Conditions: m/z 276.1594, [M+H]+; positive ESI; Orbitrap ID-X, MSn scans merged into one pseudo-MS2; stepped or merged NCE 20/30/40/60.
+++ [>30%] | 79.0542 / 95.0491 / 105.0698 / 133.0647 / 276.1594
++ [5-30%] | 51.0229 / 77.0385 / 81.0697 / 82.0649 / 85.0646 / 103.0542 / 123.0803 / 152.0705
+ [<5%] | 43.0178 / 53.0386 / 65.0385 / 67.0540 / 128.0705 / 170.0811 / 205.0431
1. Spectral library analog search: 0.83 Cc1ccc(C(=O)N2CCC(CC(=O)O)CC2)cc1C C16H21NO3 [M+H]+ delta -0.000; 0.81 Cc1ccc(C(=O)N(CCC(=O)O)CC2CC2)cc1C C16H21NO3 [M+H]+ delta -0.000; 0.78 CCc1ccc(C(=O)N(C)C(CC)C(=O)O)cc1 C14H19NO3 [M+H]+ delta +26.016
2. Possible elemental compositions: C16H21NO3 (-0.1 ppm), C14H23F2NS (+0.7 ppm), C11H22ClN5O (+3.0 ppm), C10H22N5O2P (+3.7 ppm), C11H21F4NO2 (+4.7 ppm); 7 CHNOPSFCl formulas within 5 ppm
3. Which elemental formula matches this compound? C16H21NO3
4. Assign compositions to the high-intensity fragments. 133.0647 C9H9O+, 105.0698 C8H9+, 103.0542 C8H7+, 95.0491 C6H7O+, 81.0697 C6H9+, 79.0542 C6H7+, 77.0385 C6H5+, 51.0229 C4H3+
5. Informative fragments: 77.0385 = phenyl
6. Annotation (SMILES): Cc1cccc(C(=O)N2CCC(CC(=O)O)CC2)c1C
